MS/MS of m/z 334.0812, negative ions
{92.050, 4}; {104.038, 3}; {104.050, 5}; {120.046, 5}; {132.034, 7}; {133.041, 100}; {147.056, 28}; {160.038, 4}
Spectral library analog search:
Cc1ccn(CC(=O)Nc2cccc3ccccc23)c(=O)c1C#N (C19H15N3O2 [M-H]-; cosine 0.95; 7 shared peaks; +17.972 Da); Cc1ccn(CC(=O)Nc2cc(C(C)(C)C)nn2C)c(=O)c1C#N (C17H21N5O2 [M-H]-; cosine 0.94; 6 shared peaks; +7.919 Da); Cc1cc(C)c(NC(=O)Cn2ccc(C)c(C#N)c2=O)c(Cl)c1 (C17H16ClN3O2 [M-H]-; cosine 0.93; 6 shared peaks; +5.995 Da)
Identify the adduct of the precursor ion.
[M-H]-
Possible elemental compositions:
C11H24ClFNO3PS (-0.7 ppm), C16H12F3N3O2 (+0.9 ppm), C14H9N9O2 (+1.7 ppm), C10H18Cl2F3N5 (-2.0 ppm); 83 CHNOPSFCl formulas within 10 ppm
Candidate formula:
C16H12F3N3O2
Deduce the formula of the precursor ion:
C16H11F3N3O2-
Which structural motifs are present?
amide, nitrile, benzene ring, pyridine, trifluoromethyl
Structure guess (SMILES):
Cc1ccn(CC(=O)Nc2ccccc2C(F)(F)F)c(=O)c1C#N
MS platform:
Bruker timsTOF Pro 2
Which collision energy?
40 eV
CCS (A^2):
171.6
